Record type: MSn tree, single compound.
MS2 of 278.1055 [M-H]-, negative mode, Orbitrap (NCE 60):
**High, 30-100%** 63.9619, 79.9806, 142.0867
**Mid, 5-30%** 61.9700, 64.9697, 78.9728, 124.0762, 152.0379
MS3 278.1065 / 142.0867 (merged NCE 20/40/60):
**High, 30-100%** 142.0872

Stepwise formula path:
C11H20NO5S-, minus C4H8O3S gives C7H12NO2-
formula	C11H21NO5S
smiles	COCC(C)S(=O)(=O)NC1CCC(C(=O)O)CC1
